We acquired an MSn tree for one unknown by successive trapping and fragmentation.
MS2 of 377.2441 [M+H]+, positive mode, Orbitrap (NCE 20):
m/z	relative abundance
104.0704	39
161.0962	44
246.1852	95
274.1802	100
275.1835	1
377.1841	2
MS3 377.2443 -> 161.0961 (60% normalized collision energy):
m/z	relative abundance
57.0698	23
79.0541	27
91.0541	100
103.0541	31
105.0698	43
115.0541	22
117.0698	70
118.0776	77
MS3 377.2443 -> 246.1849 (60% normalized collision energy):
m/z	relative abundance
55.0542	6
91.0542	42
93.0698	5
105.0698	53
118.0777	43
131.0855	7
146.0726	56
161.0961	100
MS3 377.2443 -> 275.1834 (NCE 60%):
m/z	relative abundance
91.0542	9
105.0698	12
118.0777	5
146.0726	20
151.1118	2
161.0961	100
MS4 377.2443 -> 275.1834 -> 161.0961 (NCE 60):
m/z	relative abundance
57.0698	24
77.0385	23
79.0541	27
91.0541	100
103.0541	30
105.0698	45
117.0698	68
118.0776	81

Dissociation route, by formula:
C21H33N2O4+ -(C10H20N2O3)-> C11H13O+
C21H33N2O4+ -(C5H9NO3)-> C16H24NO+
Q: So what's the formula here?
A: C21H32N2O4
Q: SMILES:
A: N(CCC(=O)OC)C(=O)C(CC(C)C)NC(=O)c1ccc(C(C)(C)C)cc1
